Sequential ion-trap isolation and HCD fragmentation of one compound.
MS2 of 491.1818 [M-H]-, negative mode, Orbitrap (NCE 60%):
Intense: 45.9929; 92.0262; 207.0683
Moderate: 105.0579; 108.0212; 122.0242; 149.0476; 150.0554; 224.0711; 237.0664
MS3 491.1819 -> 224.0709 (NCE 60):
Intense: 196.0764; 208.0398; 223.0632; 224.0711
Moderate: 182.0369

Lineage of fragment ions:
C27H27N2O7- -(C13H17NO5)-> C14H10NO2-
Q: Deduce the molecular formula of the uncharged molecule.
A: C27H28N2O7
Q: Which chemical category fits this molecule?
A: Hydropyridines
Q: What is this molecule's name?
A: cilnidipine
Q: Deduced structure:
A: COCCOC(=O)C1=C(C)NC(C)=C(C(=O)OCC=Cc2ccccc2)C1c1cccc([N+](=O)[O-])c1
